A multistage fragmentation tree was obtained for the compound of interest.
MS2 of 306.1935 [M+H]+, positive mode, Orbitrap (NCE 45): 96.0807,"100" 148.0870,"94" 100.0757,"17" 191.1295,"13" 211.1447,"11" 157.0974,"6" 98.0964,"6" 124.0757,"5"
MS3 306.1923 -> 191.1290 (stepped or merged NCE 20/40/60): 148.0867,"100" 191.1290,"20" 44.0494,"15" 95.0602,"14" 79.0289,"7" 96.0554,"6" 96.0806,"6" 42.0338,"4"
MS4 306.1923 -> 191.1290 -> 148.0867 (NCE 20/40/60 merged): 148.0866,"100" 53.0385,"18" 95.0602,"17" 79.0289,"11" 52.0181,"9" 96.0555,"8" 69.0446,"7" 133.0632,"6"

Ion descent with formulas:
C15H24N5O2+ -(C5H9NO2)-> C10H15N4+ -(C2H5N)-> C8H10N3+
1. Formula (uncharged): C15H23N5O2
2. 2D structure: O=C(CN1CCC(Nc2ccncn2)CC1)N1CCOCC1
